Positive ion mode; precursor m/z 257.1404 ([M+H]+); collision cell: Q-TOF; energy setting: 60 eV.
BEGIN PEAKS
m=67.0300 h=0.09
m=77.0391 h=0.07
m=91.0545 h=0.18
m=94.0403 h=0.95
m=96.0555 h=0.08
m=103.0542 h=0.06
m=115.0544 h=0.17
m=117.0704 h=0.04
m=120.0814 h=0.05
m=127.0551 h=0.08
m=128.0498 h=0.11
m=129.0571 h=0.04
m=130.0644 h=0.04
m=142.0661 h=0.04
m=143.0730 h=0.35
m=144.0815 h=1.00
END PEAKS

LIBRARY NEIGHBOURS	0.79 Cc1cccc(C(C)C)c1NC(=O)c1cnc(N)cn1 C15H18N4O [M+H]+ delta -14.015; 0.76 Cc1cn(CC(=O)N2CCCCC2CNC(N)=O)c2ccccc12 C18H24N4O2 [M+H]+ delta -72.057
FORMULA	C14H16N4O
FRAGMENTS	144.0815 C10H10N+; 143.0730 C10H9N+; 128.0498 C9H6N+; 115.0544 C9H7+; 96.0555 C4H6N3+; 94.0403 C4H4N3+; 91.0545 C7H7+; 77.0391 C6H5+
DIAGNOSTIC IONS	91.0545 = benzyl/tropylium, 77.0391 = phenyl
SMILES	c1(N)nccnc1C(=O)Nc1ccccc1C(C)C
NAME	3-amino-N-[2-(propan-2-yl)phenyl]pyrazine-2-carboxamide
